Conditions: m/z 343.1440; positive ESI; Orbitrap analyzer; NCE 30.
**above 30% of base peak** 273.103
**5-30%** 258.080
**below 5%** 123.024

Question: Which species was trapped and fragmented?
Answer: [M+H]+
Question: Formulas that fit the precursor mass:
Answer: C14H22N4O4S (+1.6 ppm), C17H19ClN6 (+2.2 ppm), C12H24F2N4OS2 (+2.2 ppm), C19H19FN2O3 (-3.6 ppm); 34 CHNOPSFCl formulas within 5 ppm
Question: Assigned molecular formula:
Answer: C19H19FN2O3
Question: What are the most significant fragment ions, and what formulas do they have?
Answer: 273.103 C15H14FN2O2+, 258.080 C14H11FN2O2+
Question: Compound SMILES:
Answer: c1c(F)cccc1C(=O)Nc1ccc2c(c1)OCC(C)(C)C(=O)N2C
